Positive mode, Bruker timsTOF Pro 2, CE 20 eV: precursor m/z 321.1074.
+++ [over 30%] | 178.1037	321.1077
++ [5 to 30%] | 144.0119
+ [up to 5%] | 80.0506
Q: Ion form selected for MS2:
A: [M+H]+
Q: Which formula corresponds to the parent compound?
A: C16H17FN2O2S
Q: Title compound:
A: 3-{[4-(4-fluorophenyl)-2-methylpyrrolidin-1-yl]sulfonyl}pyridine
Q: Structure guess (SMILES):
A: CC1CC(c2ccc(F)cc2)CN1S(=O)(=O)c1cccnc1
